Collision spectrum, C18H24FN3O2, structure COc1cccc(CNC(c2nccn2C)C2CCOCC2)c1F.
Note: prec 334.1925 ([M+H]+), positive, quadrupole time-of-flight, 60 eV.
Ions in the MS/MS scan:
83.0609 36
95.0609 37
96.0686 26
133.0770 41
134.0844 35
139.0562 48
147.0927 49
149.1080 100
CCS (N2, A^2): 175.2
